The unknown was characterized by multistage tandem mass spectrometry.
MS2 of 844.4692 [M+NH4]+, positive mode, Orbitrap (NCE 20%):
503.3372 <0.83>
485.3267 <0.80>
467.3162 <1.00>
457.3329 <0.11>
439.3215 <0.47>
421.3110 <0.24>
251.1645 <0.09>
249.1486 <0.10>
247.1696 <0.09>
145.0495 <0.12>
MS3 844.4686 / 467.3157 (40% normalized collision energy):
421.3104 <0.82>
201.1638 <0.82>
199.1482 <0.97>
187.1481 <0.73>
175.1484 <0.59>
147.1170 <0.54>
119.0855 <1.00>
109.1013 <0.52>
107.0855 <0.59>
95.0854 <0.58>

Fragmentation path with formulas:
C42H70NO16+, minus C12H27NO12 gives C30H43O4+
Based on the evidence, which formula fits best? C42H66O16
Q: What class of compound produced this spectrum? Prenol lipids / Triterpenoids
Compound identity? 6-O-Hexopyranosyl-1-O-(3,19,23-trihydroxy-23,28-dioxoolean-12-en-28-yl)hexopyranose
Structural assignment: C1(OCC2OC(OC(=O)C34CCC(C)(C)C(O)C3C3=CCC5C6(C)CCC(O)C(C)(C(=O)O)C6CCC5(C)C3(C)CC4)C(O)C(O)C2O)OC(CO)C(O)C(O)C1O
